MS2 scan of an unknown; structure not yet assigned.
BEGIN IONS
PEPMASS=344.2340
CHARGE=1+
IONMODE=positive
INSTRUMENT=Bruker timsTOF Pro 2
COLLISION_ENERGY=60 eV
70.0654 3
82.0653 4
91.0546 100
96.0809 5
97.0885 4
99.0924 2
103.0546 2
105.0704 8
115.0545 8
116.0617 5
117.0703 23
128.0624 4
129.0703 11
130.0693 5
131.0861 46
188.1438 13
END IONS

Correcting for [M+H]+, the parent compound comes out at 344.2340 - 1.0073 = 343.2267 Da.
formula_candidates=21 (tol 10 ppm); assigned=C20H29N3O2; error=+2.2 ppm; rdbe=8
Explaining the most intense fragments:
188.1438 C13H18N+, loss of C7H12N2O2
131.0861 C10H11+, loss of C10H19N3O2
129.0703 C10H9+, loss of C10H21N3O2
117.0703 C9H9+, loss of C11H21N3O2
91.0546 C7H7+, loss of C13H23N3O2; benzyl/tropylium
Putative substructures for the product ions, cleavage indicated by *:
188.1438 *CN1CCC(Cc2ccccc2)C1C
117.0703 *CC(*)Cc1ccccc1
91.0546 *Cc1ccccc1
Our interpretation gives 1-(4-acetylpiperazin-1-yl)-2-(3-benzyl-2-methylpyrrolidin-1-yl)ethan-1-one (C20H29N3O2): CC(=O)N1CCN(C(=O)CN2CCC(Cc3ccccc3)C2C)CC1
